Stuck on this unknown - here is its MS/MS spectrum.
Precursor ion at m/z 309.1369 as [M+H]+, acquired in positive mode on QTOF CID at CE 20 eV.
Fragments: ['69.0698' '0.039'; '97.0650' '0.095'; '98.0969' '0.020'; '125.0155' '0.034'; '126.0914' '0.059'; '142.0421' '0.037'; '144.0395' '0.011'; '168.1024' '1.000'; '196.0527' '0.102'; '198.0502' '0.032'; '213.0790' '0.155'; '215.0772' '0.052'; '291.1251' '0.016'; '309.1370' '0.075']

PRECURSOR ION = C16H22ClN2O2+
FRAGMENTS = 213.0790 C10H14ClN2O+; 196.0527 C10H11ClNO+; 168.1024 C9H14NO2+; 142.0421 C7H9ClN+; 126.0914 C7H12NO+; 125.0155 C7H6Cl+; 97.0650 C6H9O+; 69.0698 C5H9+
FORMULA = C16H21ClN2O2
GROUPS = amide; benzene ring; aryl chloride
SMILES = O=C(CCNC(=O)C1CCCC1)NCc1ccccc1Cl
